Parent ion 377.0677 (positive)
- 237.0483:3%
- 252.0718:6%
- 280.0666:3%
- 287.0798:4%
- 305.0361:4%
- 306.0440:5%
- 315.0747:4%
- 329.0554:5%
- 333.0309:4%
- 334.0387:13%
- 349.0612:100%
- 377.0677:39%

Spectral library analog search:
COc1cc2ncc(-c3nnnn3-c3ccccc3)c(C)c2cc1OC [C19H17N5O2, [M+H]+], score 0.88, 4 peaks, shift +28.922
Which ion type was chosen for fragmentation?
[M+H]+
Candidate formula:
C17H11F3N4OS
Parent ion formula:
C17H12F3N4OS+
Tentative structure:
c12c(C)cc(C)nc1sc1c(=O)n(-c3cccc(C(F)(F)F)c3)nnc12
Instrument:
Orbitrap ID-X, MSn scans merged into one pseudo-MS2
Which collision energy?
merged NCE 20/30/40/60
